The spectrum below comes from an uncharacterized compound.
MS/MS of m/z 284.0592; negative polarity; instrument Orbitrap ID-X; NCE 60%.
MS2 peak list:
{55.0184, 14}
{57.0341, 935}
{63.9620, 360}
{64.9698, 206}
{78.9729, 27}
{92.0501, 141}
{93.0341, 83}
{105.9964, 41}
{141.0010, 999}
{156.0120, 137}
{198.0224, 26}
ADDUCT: [M-H]-
FRAGMENTS: 156.0120 C6H6NO2S-, 141.0010 C6H5O2S-, 105.9964 C2H4NO2S-, 93.0341 C6H5O-, 92.0501 C6H6N-, 64.9698 HO2S-, 63.9620 O2S-, 57.0341 C3H5O-
FORMULA: C12H15NO5S
GROUPS: carboxylic acid, sulfonamide, benzene ring, morpholine
SMILES: O=C(O)CC1COCCN1S(=O)(=O)c1ccccc1
